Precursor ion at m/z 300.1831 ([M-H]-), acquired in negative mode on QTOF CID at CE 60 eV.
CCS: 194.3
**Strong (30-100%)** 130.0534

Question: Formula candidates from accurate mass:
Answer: C16H23N5O (+0.4 ppm), C8H25ClFN9 (-0.6 ppm), C13H24FN5O2 (-3.4 ppm); 11 CHNOPSFCl formulas within 10 ppm
Question: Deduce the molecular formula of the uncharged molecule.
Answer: C16H23N5O
Question: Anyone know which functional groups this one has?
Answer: amide; secondary amine; tertiary amine; benzene ring; piperidine; imidazole
Question: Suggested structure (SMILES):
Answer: n1c[nH]c2ccc(CNC3CCN(CC(=O)NC)CC3)cc12
